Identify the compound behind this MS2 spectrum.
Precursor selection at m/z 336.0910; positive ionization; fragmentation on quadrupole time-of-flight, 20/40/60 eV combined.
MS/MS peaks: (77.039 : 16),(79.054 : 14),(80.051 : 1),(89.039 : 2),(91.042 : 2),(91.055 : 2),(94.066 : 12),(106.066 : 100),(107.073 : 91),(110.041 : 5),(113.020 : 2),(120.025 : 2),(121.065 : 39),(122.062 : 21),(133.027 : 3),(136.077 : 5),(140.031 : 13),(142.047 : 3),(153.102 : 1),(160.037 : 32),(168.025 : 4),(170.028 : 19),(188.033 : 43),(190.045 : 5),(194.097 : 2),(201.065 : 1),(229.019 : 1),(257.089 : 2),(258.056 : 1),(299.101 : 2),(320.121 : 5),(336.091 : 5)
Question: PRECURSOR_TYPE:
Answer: [M+H]+
Question: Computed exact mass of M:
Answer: 335.0827
Question: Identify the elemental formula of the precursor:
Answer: C16H18NO5S+
Question: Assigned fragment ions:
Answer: 170.028 C7H8NO2S+, 168.025 C8H8O2S+, 121.065 C8H9O+, 107.073 C7H9N+, 106.066 C7H8N+, 94.066 C6H8N+, 79.054 C6H7+, 77.039 C6H5+
Question: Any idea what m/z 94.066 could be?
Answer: C6H8N+
Question: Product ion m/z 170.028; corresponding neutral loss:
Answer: C9H10O3
Question: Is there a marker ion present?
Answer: 121.065 = methoxybenzyl, 77.039 = phenyl
Question: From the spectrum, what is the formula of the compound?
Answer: C16H17NO5S
Question: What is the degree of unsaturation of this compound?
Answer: 9
Question: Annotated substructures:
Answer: carboxylic acid, methoxy, aniline nitrogen, sulfonamide, benzene ring
Question: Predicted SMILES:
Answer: COc1ccc(CC(=O)O)cc1S(=O)(=O)Nc1ccc(C)cc1
